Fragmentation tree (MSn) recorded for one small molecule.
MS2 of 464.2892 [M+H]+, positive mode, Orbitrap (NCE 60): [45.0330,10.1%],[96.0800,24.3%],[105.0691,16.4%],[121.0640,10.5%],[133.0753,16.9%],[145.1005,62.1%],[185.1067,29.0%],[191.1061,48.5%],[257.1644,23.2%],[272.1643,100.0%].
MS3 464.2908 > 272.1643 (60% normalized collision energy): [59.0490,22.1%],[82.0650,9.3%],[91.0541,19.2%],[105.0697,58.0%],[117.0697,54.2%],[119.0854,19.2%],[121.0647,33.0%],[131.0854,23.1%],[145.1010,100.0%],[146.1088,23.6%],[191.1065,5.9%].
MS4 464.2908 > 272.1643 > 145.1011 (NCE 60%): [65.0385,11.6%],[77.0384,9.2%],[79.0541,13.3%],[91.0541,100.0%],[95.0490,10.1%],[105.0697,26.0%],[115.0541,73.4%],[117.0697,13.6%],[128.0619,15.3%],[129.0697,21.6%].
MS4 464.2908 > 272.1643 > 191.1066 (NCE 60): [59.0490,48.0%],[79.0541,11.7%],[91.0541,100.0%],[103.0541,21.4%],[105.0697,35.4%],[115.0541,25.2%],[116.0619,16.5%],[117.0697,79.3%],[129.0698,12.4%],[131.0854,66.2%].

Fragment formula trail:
C28H38N3O3+ -(C11H16N2O)-> C17H22NO2+ -(C6H9NO2)-> C11H13+
C28H38N3O3+ -(C11H16N2O)-> C17H22NO2+ -(C5H7N)-> C12H15O2+
{"formula": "C28H37N3O3", "class": "Organoheterocyclic compounds / Benzimidazoles", "smiles": "CCOCCn1c(C2CCN(CCc3ccc(C(C)(C)C(=O)O)cc3)CC2)nc2ccccc21", "name": "Bilastine"}
